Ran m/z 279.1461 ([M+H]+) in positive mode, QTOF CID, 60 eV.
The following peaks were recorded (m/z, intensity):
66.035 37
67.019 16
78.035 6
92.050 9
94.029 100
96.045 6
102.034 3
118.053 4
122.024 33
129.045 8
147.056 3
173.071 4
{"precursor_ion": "C13H19N4O3+", "fragments": "122.024 C6H4NO2+; 94.029 C5H4NO+; 66.035 C4H4N+", "formula": "C13H18N4O3", "rdbe": "7", "groups": "amide, urea, pyridine, piperazine", "smiles": "CCNC(=O)N1CCN(C(=O)c2cc[nH]c(=O)c2)CC1"}
